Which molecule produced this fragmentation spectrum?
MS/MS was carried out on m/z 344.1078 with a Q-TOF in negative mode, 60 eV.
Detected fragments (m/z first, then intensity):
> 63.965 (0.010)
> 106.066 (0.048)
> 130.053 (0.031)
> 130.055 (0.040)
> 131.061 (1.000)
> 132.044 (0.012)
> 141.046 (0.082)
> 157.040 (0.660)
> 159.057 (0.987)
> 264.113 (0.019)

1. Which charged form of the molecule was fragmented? [M-H]-
2. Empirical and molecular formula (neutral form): C17H19N3O3S
3. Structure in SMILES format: c1ccc2c(c1NC(=O)C(C)c1cccnc1)CCN2S(C)(=O)=O
